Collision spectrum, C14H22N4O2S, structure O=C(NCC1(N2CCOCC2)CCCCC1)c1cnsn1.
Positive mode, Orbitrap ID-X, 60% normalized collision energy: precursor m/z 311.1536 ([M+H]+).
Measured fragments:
44.049(3) [C2H6N+] 55.054(8) [C4H7+] 67.054(37) [C5H7+] 70.065(14) [C4H8N+] 88.075(73) [C4H10NO+]
93.070(8) [C7H9+] 95.085(100) [C7H11+] 112.980(87) [C3HN2OS+] 130.007(15) [C3H4N3OS+] 130.991(11)
142.007(14) [C4H4N3OS+]
